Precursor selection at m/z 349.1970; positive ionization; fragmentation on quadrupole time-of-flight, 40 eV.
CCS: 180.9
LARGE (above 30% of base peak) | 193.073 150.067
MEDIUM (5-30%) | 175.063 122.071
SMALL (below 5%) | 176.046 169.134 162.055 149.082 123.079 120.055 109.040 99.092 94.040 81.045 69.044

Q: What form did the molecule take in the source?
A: [M+H]+
Q: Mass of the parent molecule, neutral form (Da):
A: 348.1910
Q: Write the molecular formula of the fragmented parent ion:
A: C16H25N6O3+
Q: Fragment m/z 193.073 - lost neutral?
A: C8H16N2O
Q: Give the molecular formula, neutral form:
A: C16H24N6O3
Q: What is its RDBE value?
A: 8
Q: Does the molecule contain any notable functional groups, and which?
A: amide, tertiary amine, piperazine, imidazole, pyrimidine
Q: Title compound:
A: 3,7-dimethyl-8-{[4-(2-methylpropanoyl)piperazin-1-yl]methyl}-2,3,6,7-tetrahydro-1H-purine-2,6-dione
Q: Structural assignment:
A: O=c1[nH]c(=O)c2c(nc(CN3CCN(C(=O)C(C)C)CC3)n2C)n1C
